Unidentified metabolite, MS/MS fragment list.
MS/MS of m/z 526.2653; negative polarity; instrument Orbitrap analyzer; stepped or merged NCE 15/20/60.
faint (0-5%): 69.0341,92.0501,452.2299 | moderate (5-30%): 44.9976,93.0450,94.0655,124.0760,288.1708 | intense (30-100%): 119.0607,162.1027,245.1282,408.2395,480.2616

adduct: [M+HCOO]-
formula: C26H35N5O4
smiles: CCOC(=O)c1[nH]c(C)c(C(=O)N2CCC(CC(=O)N3CCN(c4ccccn4)CC3)CC2)c1C
